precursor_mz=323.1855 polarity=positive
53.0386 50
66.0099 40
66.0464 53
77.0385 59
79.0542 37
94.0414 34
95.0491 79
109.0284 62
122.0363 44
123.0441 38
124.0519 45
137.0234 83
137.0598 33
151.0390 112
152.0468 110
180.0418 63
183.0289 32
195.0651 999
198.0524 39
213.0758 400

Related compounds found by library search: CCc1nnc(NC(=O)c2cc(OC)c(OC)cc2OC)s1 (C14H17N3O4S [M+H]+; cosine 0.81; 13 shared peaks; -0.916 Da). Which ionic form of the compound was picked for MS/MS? [M+H]+. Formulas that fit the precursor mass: C18H26O5 (+0.6 ppm), C11H26N6O3S (-1.5 ppm), C11H23F5N4O (-3.0 ppm), C11H24ClFN8 (-4.4 ppm); 14 CHNOPSFCl formulas within 5 ppm. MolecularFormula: C18H26O5. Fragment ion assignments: 213.0758 C10H13O5+; 195.0651 C10H11O4+; 151.0390 C8H7O3+. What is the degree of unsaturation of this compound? 6. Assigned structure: COc1cc(OC)c(C(=O)OC2CC(C)CC(C)C2)cc1OC. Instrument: Orbitrap ID-X, MSn scans merged into one pseudo-MS2. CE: NCE 15/20/40/60 merged.
